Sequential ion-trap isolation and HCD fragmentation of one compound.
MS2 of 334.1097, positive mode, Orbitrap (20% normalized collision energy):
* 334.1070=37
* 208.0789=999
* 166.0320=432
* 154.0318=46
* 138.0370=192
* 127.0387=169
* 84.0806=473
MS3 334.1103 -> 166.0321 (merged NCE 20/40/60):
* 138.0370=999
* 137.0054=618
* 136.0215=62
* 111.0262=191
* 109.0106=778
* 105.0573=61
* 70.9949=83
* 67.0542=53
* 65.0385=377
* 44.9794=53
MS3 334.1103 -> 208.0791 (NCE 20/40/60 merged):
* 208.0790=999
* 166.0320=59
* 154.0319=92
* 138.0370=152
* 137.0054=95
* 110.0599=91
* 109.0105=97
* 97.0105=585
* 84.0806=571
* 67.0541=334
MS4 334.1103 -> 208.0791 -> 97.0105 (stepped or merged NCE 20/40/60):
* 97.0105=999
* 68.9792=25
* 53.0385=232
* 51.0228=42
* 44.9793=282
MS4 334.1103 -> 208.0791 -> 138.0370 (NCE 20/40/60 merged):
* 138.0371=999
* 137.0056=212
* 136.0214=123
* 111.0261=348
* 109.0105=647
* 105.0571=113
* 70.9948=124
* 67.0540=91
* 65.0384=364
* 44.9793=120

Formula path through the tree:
C17H20NO4S+ -(C9H12O3)-> C8H8NOS+
C17H20NO4S+ -(C6H6O3)-> C11H14NOS+ -(C6H9NO)-> C5H5S+
C17H20NO4S+ -(C6H6O3)-> C11H14NOS+ -(C4H6O)-> C7H8NS+
Ion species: [M+H]+. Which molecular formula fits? C17H19NO4S. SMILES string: Cc1cc(OC2CCN(C(=O)Cc3ccsc3)CC2)cc(=O)o1.
